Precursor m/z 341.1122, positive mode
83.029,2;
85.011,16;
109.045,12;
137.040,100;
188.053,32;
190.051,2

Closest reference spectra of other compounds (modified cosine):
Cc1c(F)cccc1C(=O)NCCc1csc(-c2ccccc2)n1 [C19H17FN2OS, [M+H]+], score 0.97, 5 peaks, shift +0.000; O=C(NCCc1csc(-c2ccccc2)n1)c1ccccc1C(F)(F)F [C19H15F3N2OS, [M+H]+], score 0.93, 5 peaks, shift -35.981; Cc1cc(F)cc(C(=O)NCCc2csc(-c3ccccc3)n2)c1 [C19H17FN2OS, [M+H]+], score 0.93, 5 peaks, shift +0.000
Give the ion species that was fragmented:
[M+H]+
Elemental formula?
C19H17FN2OS
Product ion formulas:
137.040 C8H6FO+; 109.045 C7H6F+
Structural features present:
amide, benzene ring, thiazole, aryl fluoride
Structure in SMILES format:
Cc1cccc(C(=O)NCCc2csc(-c3ccccc3)n2)c1F
MS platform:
Bruker timsTOF Pro 2
Energy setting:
40 eV
Collision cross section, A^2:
178.4
